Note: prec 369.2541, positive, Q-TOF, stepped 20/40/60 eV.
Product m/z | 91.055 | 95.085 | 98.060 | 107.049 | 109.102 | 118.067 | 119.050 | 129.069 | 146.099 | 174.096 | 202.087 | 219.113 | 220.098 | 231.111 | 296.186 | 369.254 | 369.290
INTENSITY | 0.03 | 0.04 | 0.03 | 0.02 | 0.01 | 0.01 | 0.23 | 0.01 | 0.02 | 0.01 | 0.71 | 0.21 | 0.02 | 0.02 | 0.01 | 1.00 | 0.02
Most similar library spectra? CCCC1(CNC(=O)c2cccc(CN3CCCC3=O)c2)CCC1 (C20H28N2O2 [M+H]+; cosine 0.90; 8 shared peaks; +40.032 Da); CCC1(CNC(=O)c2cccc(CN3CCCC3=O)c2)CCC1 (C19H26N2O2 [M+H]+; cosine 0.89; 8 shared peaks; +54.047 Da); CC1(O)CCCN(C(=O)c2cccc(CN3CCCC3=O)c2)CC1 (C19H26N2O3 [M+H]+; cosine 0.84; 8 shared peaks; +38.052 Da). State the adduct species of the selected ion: [M+H-H2O]+. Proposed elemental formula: C23H34N2O3. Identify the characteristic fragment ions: 91.055 = benzyl/tropylium. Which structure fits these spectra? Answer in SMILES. CC(C)(C)C1CCC(O)(CNC(=O)c2cccc(CN3CCCC3=O)c2)CC1.
